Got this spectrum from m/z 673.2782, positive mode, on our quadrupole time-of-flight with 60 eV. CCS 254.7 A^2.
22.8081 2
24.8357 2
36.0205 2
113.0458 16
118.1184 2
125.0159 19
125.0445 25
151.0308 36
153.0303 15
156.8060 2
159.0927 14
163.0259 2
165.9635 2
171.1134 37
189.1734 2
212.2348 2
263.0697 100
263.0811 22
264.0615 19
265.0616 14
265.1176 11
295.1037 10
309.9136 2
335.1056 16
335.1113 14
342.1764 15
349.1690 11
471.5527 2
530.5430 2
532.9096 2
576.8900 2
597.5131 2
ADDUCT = [2M+H]+
FORMULA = C16H21ClN4O2
DIAGNOSTIC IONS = 125.0159 = chlorobenzyl
GROUPS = amide, alcohol, benzene ring, aryl chloride
SMILES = n1cn(C(C)(C)C)nc1C(=O)NCC(CO)c1ccccc1Cl
